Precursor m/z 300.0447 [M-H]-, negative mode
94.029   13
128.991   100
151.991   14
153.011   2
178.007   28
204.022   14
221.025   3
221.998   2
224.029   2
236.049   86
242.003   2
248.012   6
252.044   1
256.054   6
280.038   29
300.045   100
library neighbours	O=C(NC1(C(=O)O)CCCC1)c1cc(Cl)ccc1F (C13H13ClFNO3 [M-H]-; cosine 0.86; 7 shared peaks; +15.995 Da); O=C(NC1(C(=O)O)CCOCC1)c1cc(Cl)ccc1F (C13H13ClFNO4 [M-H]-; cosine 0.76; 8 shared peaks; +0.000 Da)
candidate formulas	C13H13ClFNO4 (+0.9 ppm), C7H14ClFN5O3P (+4.3 ppm), C11H9F6NO2 (-5.9 ppm), C11H13Cl2N5O (+7.5 ppm), C10H12F4NO3P (+9.6 ppm); 54 CHNOPSFCl formulas within 10 ppm
formula	C13H13ClFNO4
precursor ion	C13H12ClFNO4-
groups	carboxylic acid; amide; methoxy; benzene ring; aryl fluoride; aryl chloride
smiles	COC1CC(NC(=O)c2cc(Cl)ccc2F)(C(=O)O)C1
instrument	Bruker timsTOF Pro 2
collision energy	20 eV
ccs	169.7
